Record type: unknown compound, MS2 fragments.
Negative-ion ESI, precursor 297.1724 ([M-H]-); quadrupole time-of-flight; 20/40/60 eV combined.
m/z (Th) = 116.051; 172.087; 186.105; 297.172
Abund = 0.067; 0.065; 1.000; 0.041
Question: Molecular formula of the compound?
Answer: C17H22N4O
Question: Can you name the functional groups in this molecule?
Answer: amide; benzene ring
Question: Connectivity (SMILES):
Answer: Cc1cccc(-c2nc(C)nn2CC(=O)NC2CCCC2)c1
